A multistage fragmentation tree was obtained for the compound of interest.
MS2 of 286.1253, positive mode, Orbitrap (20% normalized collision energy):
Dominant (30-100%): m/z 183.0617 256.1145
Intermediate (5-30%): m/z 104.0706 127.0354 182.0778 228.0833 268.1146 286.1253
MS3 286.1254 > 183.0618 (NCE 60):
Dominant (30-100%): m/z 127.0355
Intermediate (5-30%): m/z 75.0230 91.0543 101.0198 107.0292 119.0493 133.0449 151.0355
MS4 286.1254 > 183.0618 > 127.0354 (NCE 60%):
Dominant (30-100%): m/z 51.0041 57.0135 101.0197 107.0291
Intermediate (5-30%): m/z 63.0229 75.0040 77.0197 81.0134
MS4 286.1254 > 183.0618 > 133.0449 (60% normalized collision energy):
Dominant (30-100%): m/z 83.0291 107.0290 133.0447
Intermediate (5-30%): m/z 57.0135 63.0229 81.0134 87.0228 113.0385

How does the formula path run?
C14H18F2NO3+ -(C4H9NO2)-> C10H9F2O+ -(C3H4O)-> C7H5F2+
C14H18F2NO3+ -(C4H9NO2)-> C10H9F2O+ -(CH3FO)-> C9H6F+
{"adduct": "[M+H]+", "formula": "C14H17F2NO3", "smiles": "CCOC(=O)CNC1CCOC1c1ccc(F)c(F)c1"}
